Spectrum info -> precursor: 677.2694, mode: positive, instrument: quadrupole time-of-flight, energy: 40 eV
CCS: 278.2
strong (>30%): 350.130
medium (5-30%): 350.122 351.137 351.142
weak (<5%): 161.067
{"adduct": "[2M+Na]+", "formula": "C18H21N3OS", "smiles": "Cc1nc(-c2ccc(C(=O)N3CC(N4CCCC4)C3)cc2)cs1"}
